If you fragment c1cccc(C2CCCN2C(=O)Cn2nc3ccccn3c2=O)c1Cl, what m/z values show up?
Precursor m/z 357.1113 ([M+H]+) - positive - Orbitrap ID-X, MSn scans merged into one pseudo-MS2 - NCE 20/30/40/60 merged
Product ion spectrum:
51.0229 <20>
65.0259 <12>
78.0337 <27>
92.0368 <25>
95.0603 <28>
96.0443 <76>
115.0542 <20>
125.0151 <20>
128.0620 <18>
129.0698 <25>
130.0776 <49>
145.0970 <14>
148.0504 <100>
165.0465 <79>
176.0454 <14>
357.1108 <55>
